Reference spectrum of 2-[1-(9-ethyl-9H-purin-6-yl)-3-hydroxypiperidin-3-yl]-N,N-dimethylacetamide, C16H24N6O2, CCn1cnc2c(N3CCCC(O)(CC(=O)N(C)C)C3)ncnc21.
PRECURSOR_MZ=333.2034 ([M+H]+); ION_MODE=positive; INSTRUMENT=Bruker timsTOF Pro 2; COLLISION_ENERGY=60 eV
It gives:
77.039[33%] <C6H5+>, 79.054[22%] <C6H7+>, 119.036[44%] <C5H3N4+>, 121.051[27%] <C5H5N4+>, 135.055[19%], 136.062[74%] <C5H6N5+>, 147.067[30%] <C7H7N4+>, 148.062[100%] <C6H6N5+>, 164.093[46%] <C7H10N5+>, 176.094[45%] <C8H10N5+>, 186.079[26%] <C9H8N5+>, 197.082[16%] <C11H9N4+>, 199.087[19%], 214.109[57%] <C11H12N5+>, 227.116[17%], 242.141[90%] <C13H16N5+>
